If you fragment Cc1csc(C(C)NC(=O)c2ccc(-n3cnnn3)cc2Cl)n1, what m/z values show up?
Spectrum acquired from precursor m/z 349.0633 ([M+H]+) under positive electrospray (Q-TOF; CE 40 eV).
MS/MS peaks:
<productMz>179.001 151.007 126.038 123.995 73.012</productMz>
<h>1000 162 744 294 38</h>
Collision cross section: 254.1
